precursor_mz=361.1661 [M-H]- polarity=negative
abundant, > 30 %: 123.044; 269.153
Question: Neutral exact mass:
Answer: 362.1729
Question: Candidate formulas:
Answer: C12H28ClFN4O5 (+0.4 ppm), C20H26O6 (+1.2 ppm), C10H24F2N6O6 (+2.3 ppm), C12H24FN8O2P (-2.8 ppm), C12H29F2N4O2PS (+4.7 ppm); 34 CHNOPSFCl formulas within 5 ppm
Question: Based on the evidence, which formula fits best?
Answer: C20H26O6
Question: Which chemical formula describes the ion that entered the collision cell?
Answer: C20H25O6-
Question: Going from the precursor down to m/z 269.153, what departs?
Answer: C2H4O4
Question: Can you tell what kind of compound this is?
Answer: Lipids and lipid-like molecules > Prenol lipids
Question: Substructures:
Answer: lactone; ketone; alcohol
Question: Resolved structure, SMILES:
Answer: C=C1C(=O)C23C(=O)OC4CCC(C)(C)C5C(O)OCC45C2CCC1C3O
Question: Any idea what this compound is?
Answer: Enmein, 13-deoxy-19-hydroxy-, (19R)-
Question: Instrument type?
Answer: Orbitrap ID-X
Question: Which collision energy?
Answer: NCE 45%
